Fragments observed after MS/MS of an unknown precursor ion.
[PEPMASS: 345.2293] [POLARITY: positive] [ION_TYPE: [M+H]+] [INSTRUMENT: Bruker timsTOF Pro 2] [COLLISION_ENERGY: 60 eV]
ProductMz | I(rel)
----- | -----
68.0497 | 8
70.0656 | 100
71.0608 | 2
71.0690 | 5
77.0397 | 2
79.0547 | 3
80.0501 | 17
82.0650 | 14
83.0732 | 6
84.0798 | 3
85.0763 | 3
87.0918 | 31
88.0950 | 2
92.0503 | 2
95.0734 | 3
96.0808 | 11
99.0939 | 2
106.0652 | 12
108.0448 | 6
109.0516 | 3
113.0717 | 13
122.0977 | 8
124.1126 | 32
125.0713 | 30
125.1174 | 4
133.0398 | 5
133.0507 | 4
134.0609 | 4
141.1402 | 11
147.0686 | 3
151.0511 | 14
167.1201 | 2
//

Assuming [M+H]+, subtracting the adduct gives 345.2293 - 1.0073 = 344.2220 Da for the neutral.
Searched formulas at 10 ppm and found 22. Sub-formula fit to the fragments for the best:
C12H28N10S +0.3 ppm, 89%
C16H29FN4O3 -1.0 ppm, 88%
C19H28N4O2 +2.3 ppm, 96%
C14H29ClN8 +4.8 ppm, 89%
C12H25FN10O +6.8 ppm, 93%
Rather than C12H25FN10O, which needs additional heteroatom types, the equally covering C19H28N4O2 is selected (+2.3 ppm, RDBE 8).
Key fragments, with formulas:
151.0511 C7H7N2O2+, loss of C12H22N2
125.0713 C6H9N2O+, loss of C13H20N2O
124.1126 C8H14N+, loss of C11H15N3O2
113.0717 C5H9N2O+, loss of C14H20N2O
106.0652 C7H8N+, loss of C12H21N3O2
87.0918 C4H11N2+, loss of C15H18N2O2
82.0650 C5H8N+, loss of C14H21N3O2
80.0501 C5H6N+, loss of C14H23N3O2
70.0656 C4H8N+, loss of C15H21N3O2; pyrrolinium (proline/pyrrolidine immonium)
Matched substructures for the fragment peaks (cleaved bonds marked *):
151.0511 *Oc1cc(CNC(*)=O)ccn1
125.0713 *CN1CCC(NC(*)=O)C1
124.1126 *C1CCN(CC2CC2)C1
113.0717 *C(=O)NC1CCN(*)C1
The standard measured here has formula C19H28N4O2 and structure O=C(NCc1ccnc(OCC2CC2)c1)NC1CCN(CC2CC2)C1.
